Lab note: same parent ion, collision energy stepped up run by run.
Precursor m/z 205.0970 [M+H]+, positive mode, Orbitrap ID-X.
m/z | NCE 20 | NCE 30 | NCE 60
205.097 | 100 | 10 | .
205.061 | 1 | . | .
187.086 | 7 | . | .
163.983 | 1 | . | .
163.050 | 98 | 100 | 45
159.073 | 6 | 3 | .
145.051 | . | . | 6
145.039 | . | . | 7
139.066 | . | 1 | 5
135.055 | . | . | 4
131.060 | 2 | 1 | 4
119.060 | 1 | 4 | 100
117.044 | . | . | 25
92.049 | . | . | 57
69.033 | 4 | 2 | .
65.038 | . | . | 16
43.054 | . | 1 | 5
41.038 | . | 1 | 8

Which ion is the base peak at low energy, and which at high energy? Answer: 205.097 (C11H13N2O2+) and 119.060 (C7H7N2+), respectively.
Major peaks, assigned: 163.050 C8H7N2O2+; 119.060 C7H7N2+; 117.044 C7H5N2+. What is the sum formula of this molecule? C11H12N2O2. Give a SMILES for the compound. CC(C)n1cnc2cc(C(=O)O)ccc21.
